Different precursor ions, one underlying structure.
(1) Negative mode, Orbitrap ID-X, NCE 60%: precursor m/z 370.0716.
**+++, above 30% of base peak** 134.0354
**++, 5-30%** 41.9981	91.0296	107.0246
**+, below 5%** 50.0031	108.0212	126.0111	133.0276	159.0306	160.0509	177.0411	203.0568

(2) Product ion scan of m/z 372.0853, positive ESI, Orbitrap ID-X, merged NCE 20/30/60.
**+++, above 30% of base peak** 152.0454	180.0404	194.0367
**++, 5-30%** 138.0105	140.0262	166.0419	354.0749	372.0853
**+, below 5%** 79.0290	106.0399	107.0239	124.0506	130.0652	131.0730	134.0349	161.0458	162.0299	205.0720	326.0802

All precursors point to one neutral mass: 371.0789 from 370.0716 as [M-H]-, 371.0780 from 372.0853 as [M+H]+.
Question: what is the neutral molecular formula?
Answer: C17H14ClN5O3
Question: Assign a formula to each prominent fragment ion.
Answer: from the [M-H]- precursor, 134.0354 C6H4N3O-; 107.0246 C5H3N2O-; 41.9981 CNO-
Question: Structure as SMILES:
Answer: O=C(NC1CCN(c2cccc(Cl)c2)C1=O)c1ccc2[nH]c(=O)[nH]c2n1
